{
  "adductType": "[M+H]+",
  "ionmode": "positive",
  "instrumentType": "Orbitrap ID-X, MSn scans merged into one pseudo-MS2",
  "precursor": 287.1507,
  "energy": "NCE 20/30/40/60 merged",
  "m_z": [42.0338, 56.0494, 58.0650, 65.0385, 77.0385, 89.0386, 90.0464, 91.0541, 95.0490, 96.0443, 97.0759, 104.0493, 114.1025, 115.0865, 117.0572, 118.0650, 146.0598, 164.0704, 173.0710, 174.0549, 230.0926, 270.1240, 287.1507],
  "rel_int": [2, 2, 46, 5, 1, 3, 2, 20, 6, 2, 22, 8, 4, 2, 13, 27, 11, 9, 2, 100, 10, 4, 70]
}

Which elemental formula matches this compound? C15H18N4O2. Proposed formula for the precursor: C15H19N4O2+. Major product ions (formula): 146.0598 C9H8NO+, 118.0650 C8H8N+, 117.0572 C8H7N+, 91.0541 C7H7+, 58.0650 C3H8N+. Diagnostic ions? 91.0541 = benzyl/tropylium. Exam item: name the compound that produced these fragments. 6-{3-[2-(methylamino)propyl]-1,2,4-oxadiazol-5-yl}-1,2,3,4-tetrahydroquinolin-2-one. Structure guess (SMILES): CNC(C)Cc1noc(-c2ccc3c(c2)CCC(=O)N3)n1.
